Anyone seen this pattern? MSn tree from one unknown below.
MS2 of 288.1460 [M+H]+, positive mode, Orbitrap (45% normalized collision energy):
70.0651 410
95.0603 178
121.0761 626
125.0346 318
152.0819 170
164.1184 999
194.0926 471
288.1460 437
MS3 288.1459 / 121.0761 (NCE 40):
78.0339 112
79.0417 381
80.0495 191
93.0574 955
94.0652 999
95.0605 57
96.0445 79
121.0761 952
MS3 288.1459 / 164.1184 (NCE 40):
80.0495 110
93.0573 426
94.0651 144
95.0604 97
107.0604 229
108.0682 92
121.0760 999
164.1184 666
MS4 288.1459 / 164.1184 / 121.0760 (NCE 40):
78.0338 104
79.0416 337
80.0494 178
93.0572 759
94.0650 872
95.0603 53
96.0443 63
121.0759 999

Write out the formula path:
C14H18N5O2+, minus C7H9N3O2 gives C7H9N2+
C14H18N5O2+, minus C5H4N2O2 gives C9H14N3+, minus C2H5N gives C7H9N2+
{"formula": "C14H17N5O2", "smiles": "Cn1c(C(=O)N2CCN(c3ccncc3)CC2)c[nH]c1=O"}
